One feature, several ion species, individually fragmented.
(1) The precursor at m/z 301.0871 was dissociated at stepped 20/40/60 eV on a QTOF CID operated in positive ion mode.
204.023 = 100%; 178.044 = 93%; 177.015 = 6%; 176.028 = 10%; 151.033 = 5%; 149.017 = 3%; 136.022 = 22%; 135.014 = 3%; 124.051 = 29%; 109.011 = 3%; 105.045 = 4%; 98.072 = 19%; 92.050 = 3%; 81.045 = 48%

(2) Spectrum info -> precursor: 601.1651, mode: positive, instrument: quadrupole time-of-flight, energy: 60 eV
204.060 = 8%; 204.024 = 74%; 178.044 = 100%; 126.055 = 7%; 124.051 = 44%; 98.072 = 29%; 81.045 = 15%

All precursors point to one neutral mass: 300.0798 from 301.0871 as [M+H]+; 300.0789 from 601.1651 as [2M+H]+.
Neutral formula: C13H12N6OS. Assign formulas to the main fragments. from the [2M+H]+ precursor, 204.024 C9H6N3OS+; 178.044 C8H8N3S+; 124.051 C5H6N3O+; 98.072 C4H8N3+; 81.045 C4H5N2+. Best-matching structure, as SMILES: O=C(NCc1ncc[nH]1)Nc1nc(-c2cccnc2)cs1. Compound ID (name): 3-[(1H-imidazol-2-yl)methyl]-1-[4-(pyridin-3-yl)-1,3-thiazol-2-yl]urea.
